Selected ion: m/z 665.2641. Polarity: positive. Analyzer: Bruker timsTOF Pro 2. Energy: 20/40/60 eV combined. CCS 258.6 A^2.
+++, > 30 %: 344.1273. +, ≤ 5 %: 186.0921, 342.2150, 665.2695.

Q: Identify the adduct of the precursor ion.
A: [2M+Na]+
Q: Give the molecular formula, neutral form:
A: C17H20FNO4
Q: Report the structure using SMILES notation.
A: COc1ccc(C(=O)N2C(C(=O)O)CC3CCCCC32)cc1F
Q: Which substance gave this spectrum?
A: 1-(3-fluoro-4-methoxybenzoyl)-octahydro-1H-indole-2-carboxylic acid
